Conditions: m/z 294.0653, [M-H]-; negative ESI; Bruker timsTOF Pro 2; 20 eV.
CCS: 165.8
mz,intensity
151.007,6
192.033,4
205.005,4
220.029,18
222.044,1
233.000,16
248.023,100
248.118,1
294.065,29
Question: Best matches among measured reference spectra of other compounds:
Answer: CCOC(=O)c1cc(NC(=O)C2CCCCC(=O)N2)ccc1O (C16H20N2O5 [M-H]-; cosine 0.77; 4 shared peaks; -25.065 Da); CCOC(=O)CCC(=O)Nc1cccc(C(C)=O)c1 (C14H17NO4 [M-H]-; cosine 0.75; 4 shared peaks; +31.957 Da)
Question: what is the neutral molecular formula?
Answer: C13H14ClN3O3
Question: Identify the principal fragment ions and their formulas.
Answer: 248.023 C11H7ClN3O2-, 220.029 C10H7ClN3O-, 192.033 C9H7ClN3-, 151.007 C7H4ClN2-
Question: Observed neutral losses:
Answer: C2H6O (ethanol) to 248.023
Question: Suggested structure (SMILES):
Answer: CCOC(=O)CN(C)C(=O)c1n[nH]c2ccc(Cl)cc12
